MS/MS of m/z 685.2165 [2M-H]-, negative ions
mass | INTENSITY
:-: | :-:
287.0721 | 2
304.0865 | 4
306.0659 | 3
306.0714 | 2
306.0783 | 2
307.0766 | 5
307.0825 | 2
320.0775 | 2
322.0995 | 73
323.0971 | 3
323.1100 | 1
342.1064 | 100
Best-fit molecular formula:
C18H15F2N3O2
Fragment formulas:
342.1064 C18H14F2N3O2-; 322.0995 C18H13FN3O2-
Give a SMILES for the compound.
COc1cccc(-c2nc(C(=O)Nc3ccc(F)cc3F)c(C)[nH]2)c1
MS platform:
Bruker timsTOF Pro 2
Collision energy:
20/40/60 eV combined
CCS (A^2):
267.9
